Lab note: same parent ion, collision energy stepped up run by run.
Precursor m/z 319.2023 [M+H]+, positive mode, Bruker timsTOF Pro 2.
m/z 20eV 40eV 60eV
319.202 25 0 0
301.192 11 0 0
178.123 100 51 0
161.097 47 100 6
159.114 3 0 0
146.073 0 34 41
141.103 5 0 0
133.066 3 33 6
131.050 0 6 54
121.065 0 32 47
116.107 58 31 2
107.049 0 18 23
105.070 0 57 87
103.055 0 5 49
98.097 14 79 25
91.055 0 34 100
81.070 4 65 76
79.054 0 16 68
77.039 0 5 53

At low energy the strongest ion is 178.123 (C11H16NO+), but at high energy 91.055 (C7H7+) outgrows it.
{"fragments": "301.192 C18H25N2O2+; 178.123 C11H16NO+; 161.097 C11H13O+; 146.073 C10H10O+; 133.066 C9H9O+; 131.050 C9H7O+; 121.065 C8H9O+; 116.107 C6H14NO+", "formula": "C18H26N2O3", "smiles": "COc1ccccc1C1(CNC(=O)NCC2CCCC2O)CC1"}
